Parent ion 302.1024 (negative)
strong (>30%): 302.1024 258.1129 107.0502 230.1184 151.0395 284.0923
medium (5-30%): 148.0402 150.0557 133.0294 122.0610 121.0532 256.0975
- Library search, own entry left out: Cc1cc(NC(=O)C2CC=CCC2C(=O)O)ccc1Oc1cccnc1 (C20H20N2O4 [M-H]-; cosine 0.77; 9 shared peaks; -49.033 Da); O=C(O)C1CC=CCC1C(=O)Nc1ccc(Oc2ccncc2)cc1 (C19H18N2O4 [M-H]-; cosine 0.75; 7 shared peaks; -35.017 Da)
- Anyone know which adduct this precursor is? [M-H]-
- Which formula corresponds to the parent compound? C16H17NO5
- What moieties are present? carboxylic acid, amide, benzene ring
- What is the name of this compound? 6-[(6-methyl-1,3-benzodioxol-5-yl)carbamoyl]cyclohex-3-ene-1-carboxylic acid
- SMILES: Cc1cc2c(cc1NC(=O)C1CC=CCC1C(=O)O)OCO2
- MS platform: Orbitrap ID-X, MSn scans merged into one pseudo-MS2
- CE: NCE 20/30/40/60 merged
